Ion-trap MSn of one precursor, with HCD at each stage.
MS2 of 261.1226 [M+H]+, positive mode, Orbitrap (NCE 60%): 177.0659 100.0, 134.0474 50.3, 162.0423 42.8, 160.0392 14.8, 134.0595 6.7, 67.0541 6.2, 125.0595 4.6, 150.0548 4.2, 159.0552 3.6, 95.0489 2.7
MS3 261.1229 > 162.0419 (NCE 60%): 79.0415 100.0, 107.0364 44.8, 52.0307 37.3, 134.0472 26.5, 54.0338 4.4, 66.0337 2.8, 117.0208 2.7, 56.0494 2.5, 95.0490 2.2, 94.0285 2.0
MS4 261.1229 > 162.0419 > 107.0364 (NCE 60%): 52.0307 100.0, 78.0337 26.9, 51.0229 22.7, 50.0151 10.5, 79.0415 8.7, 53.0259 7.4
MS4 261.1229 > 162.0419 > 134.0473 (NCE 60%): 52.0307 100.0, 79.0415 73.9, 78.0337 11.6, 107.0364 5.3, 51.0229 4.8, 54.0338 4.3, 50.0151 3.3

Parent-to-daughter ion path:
C14H17N2O3+ -(C6H11O)-> C8H6N2O2+ -(C2HNO)-> C6H5NO+
C14H17N2O3+ -(C6H11O)-> C8H6N2O2+ -(CO)-> C7H6N2O+
Question: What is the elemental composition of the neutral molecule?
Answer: C14H16N2O3
Question: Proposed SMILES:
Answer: COc1ccc2c(=O)n(CC3(O)CCC3)cnc2c1
